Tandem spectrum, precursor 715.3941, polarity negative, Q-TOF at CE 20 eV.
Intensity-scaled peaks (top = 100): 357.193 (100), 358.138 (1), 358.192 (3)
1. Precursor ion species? [2M-H]-
2. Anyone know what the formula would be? C19H26N4O3
3. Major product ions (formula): 357.193 C19H25N4O3-
